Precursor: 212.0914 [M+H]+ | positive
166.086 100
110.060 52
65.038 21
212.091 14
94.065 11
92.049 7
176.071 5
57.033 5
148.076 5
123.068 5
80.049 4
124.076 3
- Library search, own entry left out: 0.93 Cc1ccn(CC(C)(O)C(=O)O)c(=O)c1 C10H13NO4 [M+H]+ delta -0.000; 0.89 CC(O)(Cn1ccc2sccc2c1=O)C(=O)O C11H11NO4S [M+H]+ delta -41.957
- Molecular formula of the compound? C10H13NO4
- Calculate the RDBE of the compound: 5
- What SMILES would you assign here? Cc1cccc(=O)n1CC(C)(O)C(=O)O
- Identified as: 2-hydroxy-2-methyl-3-(6-methyl-2-oxo-1,2-dihydropyridin-1-yl)propanoic acid
- MS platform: Orbitrap ID-X, MSn scans merged into one pseudo-MS2
- Collision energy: NCE 20/30/40/60 merged
